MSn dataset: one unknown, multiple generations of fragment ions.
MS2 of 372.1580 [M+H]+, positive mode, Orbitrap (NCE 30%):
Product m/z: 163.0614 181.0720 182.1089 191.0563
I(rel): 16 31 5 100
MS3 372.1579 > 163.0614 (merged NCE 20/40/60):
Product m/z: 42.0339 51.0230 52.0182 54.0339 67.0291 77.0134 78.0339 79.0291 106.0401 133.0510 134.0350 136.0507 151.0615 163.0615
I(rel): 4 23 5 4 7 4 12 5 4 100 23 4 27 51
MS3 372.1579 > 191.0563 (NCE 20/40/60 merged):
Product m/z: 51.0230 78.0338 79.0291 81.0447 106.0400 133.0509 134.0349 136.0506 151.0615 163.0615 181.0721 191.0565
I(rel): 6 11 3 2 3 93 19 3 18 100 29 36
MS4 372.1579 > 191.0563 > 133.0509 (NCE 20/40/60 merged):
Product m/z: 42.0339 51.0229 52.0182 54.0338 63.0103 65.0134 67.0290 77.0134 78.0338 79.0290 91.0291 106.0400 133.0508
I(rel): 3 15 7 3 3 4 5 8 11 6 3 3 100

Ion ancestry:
C17H19FN7O2+ -(C10H12FN3O)-> C7H7N4O+
C17H19FN7O2+ -(C9H12FN3)-> C8H7N4O2+ -(C2H2O2)-> C6H5N4+
{"formula": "C17H18FN7O2", "smiles": "N1(c2cncc(F)c2)CCN(C(=O)Cn2cnc3c(cnn3C)c2=O)CC1"}
